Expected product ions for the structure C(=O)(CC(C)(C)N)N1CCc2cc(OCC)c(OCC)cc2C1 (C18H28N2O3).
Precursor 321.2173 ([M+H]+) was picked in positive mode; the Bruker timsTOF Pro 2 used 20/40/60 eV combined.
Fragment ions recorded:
264.1600:999[C15H22NO3+] 248.1284:933[C14H18NO3+] 146.0604:672 174.0552:585 304.1908:499[C18H26NO3+] 321.2176:386[C18H29N2O3+] 137.0600:321[C8H9O2+] 222.1491:294[C13H20NO2+] 91.0544:293[C7H7+] 128.0497:286 165.0912:255[C10H13O2+] 192.0658:244
